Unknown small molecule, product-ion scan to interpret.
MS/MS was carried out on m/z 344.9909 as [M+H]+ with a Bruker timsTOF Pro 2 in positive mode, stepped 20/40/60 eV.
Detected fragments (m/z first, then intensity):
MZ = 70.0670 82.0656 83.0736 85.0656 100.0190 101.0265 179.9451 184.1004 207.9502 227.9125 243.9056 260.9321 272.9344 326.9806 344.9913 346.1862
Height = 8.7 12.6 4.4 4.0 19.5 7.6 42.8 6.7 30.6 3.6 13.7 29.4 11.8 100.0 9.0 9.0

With [M+H]+ as the ion type, we get M = 344.9909 - 1.0073 = 343.9836.
Allowing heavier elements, C12H13BrN2O3S fits at +1.7 ppm (RDBE 7).
My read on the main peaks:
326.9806 C12H12BrN2O2S+, loss of water (H2O)
272.9344 C8H6BrN2O2S+, loss of C4H8O
260.9321 C7H6BrN2O2S+, loss of C5H8O
243.9056 C7H3BrNO2S+, loss of C5H11NO
179.9451 C7H3BrN+, loss of C5H11NO3S
100.0190 C7H2N+, loss of C5H12BrNO3S
82.0656 C5H8N+, loss of C7H6BrNO3S
Substructure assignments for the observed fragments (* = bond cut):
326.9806 *CC1CCCN1S(=O)(=O)c1cccc(Br)c1C#N
272.9344 *CN(*)S(=O)(=O)c1cccc(Br)c1C#N
260.9321 *N(*)S(=O)(=O)c1cccc(Br)c1C#N
243.9056 *S(=O)(=O)c1cccc(Br)c1C#N
These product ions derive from N#Cc1c(Br)cccc1S(=O)(=O)N1CCCC1CO, molecular formula C12H13BrN2O3S.
